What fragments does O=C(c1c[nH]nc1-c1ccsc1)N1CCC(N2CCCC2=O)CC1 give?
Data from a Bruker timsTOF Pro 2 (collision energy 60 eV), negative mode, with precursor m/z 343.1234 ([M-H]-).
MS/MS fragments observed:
strong (>30%): 120.003 148.010 [C7H4N2S-] 149.017 [C7H5N2S-] 343.126 [C17H19N4O2S-]
medium (5-30%): 66.000 [C3NO-] 84.046 [C4H6NO-] 133.016 146.991 178.018 197.030 204.022 208.051 224.084 258.069 259.060
CCS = 197.6
